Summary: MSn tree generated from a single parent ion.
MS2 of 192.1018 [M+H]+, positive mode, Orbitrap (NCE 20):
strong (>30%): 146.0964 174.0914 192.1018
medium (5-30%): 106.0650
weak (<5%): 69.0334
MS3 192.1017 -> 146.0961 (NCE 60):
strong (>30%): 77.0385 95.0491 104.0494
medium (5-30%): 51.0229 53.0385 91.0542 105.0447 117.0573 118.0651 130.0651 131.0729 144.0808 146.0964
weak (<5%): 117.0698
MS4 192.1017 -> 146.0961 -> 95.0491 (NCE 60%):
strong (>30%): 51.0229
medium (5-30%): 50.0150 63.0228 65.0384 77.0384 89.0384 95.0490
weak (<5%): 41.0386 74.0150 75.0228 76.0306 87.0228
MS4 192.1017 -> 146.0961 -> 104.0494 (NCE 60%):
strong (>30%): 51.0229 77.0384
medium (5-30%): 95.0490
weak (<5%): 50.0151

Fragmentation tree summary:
C11H14NO2+ -(CH2O2)-> C10H12N+ -(C3H6)-> C7H6N+
Formula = C11H13NO2
Smiles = C1(C(=O)O)CCN(c2ccccc2)C1
